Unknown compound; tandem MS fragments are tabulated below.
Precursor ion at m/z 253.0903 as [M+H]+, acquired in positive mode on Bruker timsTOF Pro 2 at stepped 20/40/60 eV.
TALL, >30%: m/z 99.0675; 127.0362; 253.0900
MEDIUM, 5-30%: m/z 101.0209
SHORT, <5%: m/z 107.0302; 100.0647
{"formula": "C11H10F2N4O", "smiles": "Cn1cnnc1NC(=O)Cc1ccc(F)cc1F", "name": "2-(2,4-difluorophenyl)-N-(4-methyl-4H-1,2,4-triazol-3-yl)acetamide"}
